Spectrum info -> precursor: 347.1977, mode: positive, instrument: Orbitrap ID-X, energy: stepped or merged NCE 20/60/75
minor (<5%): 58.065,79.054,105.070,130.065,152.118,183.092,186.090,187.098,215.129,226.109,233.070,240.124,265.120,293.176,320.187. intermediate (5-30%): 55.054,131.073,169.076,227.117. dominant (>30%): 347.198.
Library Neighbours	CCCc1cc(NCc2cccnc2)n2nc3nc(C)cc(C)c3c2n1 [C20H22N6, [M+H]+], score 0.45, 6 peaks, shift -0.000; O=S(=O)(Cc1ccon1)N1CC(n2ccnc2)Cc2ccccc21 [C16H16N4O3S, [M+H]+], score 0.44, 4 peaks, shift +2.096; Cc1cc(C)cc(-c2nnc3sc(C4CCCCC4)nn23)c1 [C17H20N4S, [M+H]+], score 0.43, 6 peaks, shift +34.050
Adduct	[M+H]+
Formula	C20H22N6
Fragments	265.120 C14H13N6+, 55.054 C4H7+
Groups	benzene ring, pyrazole, pyrimidine
Smiles	Cc1ccc(C)c(-n2ncc3c2ncn2nc(C4CCCCC4)nc32)c1
